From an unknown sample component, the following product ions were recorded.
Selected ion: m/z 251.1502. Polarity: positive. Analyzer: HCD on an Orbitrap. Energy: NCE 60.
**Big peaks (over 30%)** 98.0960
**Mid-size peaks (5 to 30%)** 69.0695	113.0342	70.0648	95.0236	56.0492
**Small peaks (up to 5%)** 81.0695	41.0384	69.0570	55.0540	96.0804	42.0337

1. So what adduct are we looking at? [M+H]+
2. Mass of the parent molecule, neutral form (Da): 250.1430
3. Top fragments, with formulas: 98.0960 C6H12N+; 95.0236 C4H3N2O+; 81.0695 C6H9+; 70.0648 C4H8N+; 69.0695 C5H9+; 56.0492 C3H6N+
4. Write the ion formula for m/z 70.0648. C4H8N+
5. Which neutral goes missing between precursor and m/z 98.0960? C6H7N3O2
6. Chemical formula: C12H18N4O2
7. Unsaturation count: 6
8. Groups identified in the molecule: amide, piperidine, imidazole
9. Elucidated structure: CC(=O)N1CCC(NC(=O)c2cnc[nH]2)C(C)C1
